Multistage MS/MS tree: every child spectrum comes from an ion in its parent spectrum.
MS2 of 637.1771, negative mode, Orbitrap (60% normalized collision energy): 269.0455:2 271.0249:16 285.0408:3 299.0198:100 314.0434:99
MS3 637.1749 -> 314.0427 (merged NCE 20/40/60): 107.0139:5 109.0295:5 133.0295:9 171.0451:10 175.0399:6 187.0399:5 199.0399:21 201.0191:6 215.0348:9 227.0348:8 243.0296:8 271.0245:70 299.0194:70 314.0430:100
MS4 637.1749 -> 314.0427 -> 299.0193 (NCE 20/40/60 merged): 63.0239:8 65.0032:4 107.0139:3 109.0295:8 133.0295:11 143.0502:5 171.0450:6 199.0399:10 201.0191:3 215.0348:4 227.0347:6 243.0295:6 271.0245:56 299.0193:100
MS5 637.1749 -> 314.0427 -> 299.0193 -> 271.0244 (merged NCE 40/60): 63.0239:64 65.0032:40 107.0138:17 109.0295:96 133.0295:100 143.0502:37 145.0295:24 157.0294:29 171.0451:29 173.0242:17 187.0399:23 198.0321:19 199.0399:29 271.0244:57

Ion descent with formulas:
C29H33O16- -(C13H23O9)-> C16H10O7- -(CH3)-> C15H7O7- -(CO)-> C14H7O6-
Adduct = [M-H]-
Formula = C29H34O16
Class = Phenylpropanoids and polyketides > Flavonoids
Np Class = Shikimates and Phenylpropanoids > Flavonoids > Flavonols
Smiles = COc1cc(O)c2c(=O)c(OC3OC(COC4OC(C)C(O)C(O)C4O)C(O)C(O)C3O)c(-c3ccc(OC)c(O)c3)oc2c1
Name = Ombuoside
